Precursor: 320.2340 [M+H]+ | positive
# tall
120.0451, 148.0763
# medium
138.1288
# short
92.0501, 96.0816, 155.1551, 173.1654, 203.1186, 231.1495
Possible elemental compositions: C18H29N3O2 (+2.3 ppm), C16H34NO3P (-2.8 ppm), C13H30ClN7 (+5.0 ppm); 10 CHNOPSFCl formulas within 10 ppm. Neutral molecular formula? C18H29N3O2. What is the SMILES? CC(C)N1CCC(O)(CNC(=O)c2cc[nH]c2C2CCC2)CC1. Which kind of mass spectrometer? Bruker timsTOF Pro 2. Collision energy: 40 eV. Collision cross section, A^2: 182.3.
